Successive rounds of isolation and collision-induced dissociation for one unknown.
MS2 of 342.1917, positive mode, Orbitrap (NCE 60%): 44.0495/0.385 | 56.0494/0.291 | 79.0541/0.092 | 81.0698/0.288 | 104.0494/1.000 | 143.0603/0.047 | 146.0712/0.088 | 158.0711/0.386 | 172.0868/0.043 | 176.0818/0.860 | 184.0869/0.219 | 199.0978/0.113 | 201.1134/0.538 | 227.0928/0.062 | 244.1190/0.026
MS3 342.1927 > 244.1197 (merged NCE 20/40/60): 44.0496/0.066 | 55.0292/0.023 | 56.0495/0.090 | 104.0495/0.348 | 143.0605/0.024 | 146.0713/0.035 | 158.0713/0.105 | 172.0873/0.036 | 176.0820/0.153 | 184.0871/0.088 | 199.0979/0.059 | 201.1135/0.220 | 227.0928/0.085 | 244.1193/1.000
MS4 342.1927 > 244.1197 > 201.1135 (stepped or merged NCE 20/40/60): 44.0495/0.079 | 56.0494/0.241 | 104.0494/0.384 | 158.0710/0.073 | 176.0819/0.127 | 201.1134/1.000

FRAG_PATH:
C18H24N5O2+ -(C6H10O)-> C12H14N5O+ -(CHNO)-> C11H13N4+
Precursor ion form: [M+H]+. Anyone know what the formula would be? C18H23N5O2. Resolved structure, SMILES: O=C(NC1CCC(O)CC1)N1CCn2c(nnc2-c2ccccc2)C1.
